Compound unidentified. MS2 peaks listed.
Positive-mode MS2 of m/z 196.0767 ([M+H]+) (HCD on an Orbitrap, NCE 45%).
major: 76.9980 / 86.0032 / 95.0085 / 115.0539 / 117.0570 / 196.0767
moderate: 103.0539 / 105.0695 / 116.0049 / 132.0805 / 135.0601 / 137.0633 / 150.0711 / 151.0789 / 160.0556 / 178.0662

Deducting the [M+H]+ adduct from the precursor gives 196.0767 - 1.0073 = 195.0694 Da.
2 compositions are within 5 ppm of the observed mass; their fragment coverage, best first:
C10H10FNO2 -0.7 ppm, 78%
C5H11ClFN5 +3.7 ppm, 35%
Only C10H10FNO2 explains m/z 178.0662, assigning it to C10H9FNO+; C5H11ClFN5 does not.
Going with C10H10FNO2 here - most fragments fit it, -0.7 ppm off, RDBE 6.
Fragment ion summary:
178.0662 C10H9FNO+, loss of water (H2O)
150.0711 C9H9FN+, loss of formic acid (or H2O + CO) (CH2O2)
137.0633 C8H8FN+, loss of C2H3O2
135.0601 C9H8F+, loss of CH3NO2
132.0805 C9H10N+, loss of CHFO2
117.0570 C8H7N+, loss of C2H4FO2
116.0049 C8HF+, loss of C2H10NO2
115.0539 C9H7+, loss of CH4FNO2
103.0539 C8H7+, loss of C2H4FNO2
Substructure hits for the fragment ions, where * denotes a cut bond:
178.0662 *C(=O)c1c(F)ccc2c1CNCC2
150.0711 *c1c(F)ccc2c1CNCC2
132.0805 *c1ccc2c(c1*)CNCC2
Spectrum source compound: O=C(O)c1c(F)ccc2c1CNCC2, C10H10FNO2.
